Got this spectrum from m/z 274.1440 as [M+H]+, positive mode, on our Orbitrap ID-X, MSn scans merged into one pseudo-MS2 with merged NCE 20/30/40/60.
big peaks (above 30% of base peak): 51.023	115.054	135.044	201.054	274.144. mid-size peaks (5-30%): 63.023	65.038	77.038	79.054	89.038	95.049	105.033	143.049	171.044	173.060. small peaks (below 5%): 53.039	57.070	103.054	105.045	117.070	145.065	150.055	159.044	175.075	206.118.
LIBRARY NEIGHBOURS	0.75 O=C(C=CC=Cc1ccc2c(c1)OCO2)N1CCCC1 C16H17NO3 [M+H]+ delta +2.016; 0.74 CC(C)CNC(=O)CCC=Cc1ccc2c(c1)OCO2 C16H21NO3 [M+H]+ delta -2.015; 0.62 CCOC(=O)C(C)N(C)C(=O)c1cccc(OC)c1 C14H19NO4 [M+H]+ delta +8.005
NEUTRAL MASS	273.1365
CANDIDATE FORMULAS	C16H19NO3 (+0.8 ppm), C9H19N7OS (-1.7 ppm), C11H20ClN5O (+4.0 ppm), C10H20N5O2P (+4.6 ppm); 9 CHNOPSFCl formulas within 5 ppm
FORMULA	C16H19NO3
SMILES	CC(C)CNC(=O)C=CC=Cc1ccc2c(c1)OCO2
NAME	Piperlonguminine
MAIN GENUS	Piper
